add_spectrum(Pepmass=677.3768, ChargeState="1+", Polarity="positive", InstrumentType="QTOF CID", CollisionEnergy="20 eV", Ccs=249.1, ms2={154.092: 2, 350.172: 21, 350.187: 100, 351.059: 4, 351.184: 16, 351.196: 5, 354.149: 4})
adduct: [2M+Na]+
formula: C19H25N3O2
rdbe: 9
